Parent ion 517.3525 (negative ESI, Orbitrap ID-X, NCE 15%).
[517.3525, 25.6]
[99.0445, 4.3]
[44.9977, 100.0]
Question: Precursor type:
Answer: [M+HCOO]-
Question: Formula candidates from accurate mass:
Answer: C20H46F2N6O4 (-1.2 ppm), C28H50F2OS (-1.6 ppm), C30H48O4 (-2.0 ppm), C23H45F5N4 (-4.5 ppm); 20 CHNOPSFCl formulas within 5 ppm
Question: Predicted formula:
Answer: C30H48O4
Question: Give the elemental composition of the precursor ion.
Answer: C31H49O6-
Question: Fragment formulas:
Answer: 99.0445 C5H7O2-
Question: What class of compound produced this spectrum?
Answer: Lipids and lipid-like molecules > Prenol lipids
Question: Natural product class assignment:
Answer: Terpenoids > Triterpenoids
Question: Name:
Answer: Saikogenin A
Question: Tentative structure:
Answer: CC1(C)CCC2(CO)C(=C3C=CC4C5(C)CCC(O)C(C)(CO)C5CCC4(C)C3(C)CC2O)C1
